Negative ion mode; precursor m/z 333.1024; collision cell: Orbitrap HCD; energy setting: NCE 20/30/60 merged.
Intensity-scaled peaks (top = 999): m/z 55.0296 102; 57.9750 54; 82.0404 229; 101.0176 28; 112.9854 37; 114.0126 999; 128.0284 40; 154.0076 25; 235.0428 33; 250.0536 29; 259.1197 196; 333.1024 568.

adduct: [M-H]-
formula: C15H18N4O3S
smiles: CC(C)OC(=O)c1cccc(NC(=O)CSc2nncn2C)c1
